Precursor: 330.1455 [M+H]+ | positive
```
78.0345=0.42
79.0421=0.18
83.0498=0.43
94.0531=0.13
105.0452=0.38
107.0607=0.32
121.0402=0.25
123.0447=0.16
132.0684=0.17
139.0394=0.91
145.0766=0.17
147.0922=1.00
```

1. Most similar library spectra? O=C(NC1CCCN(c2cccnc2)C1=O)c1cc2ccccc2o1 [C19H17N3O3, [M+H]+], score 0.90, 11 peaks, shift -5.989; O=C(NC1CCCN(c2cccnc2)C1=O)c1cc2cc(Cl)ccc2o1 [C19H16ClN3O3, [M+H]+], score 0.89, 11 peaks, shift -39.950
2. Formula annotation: C17H19N3O4
3. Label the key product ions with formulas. 147.0922 C9H11N2+, 139.0394 C7H7O3+, 83.0498 C5H7O+
4. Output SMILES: Cc1cc(CO)oc1C(=O)NC1CCCN(c2cccnc2)C1=O
5. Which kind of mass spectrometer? Bruker timsTOF Pro 2
6. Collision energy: 60 eV
7. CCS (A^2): 185.9
